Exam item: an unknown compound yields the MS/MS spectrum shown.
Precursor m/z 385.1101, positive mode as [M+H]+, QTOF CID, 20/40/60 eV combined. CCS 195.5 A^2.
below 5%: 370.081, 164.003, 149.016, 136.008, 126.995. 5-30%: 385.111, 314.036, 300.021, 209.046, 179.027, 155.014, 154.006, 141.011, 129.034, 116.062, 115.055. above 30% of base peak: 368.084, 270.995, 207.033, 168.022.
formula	C16H21ClN4O3S
smiles	C1C(N)CCN(S(=O)(=O)c2cnn(-c3cc(Cl)ccc3OC)c2)C1C
name	1-{[1-(5-chloro-2-methoxyphenyl)-1H-pyrazol-4-yl]sulfonyl}-2-methylpiperidin-4-amine
